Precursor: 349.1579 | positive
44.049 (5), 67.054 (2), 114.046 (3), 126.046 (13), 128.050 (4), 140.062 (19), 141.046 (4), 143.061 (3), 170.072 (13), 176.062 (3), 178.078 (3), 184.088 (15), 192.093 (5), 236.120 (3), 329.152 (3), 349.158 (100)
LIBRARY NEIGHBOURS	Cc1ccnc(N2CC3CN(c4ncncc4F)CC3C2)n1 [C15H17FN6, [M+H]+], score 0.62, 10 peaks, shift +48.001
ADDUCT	[M+H]+
CANDIDATE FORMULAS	C12H23F3N2O6 (-0.6 ppm), C16H18F2N6O (-1.1 ppm), C21H20F4 (+1.5 ppm), C8H20ClF3N10 (-2.0 ppm), C15H25FN2O4S (-3.7 ppm); 34 CHNOPSFCl formulas within 5 ppm
FORMULA	C16H18F2N6O
FRAGMENTS	192.093 C10H11FN3+, 184.088 C8H11FN3O+, 176.062 C9H7FN3+, 170.072 C7H9FN3O+, 141.046 C6H6FN2O+, 140.062 C6H7FN3+, 126.046 C5H5FN3+, 44.049 C2H6N+
RDBE	10
SMILES	CCc1nc(N2CC3CN(c4ncc(F)cn4)CC3C2)[nH]c(=O)c1F
INSTRUMENT	Orbitrap ID-X
COLLISION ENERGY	merged NCE 20/45/60
